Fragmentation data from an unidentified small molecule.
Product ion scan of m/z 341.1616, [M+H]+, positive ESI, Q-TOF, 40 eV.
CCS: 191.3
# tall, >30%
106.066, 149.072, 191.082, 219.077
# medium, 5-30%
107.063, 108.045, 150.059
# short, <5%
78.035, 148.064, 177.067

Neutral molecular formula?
C18H20N4O3
Substance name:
3,5-diacetamido-N-[2-(pyridin-2-yl)ethyl]benzamide
Molecular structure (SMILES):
CC(=O)Nc1cc(NC(C)=O)cc(C(=O)NCCc2ccccn2)c1
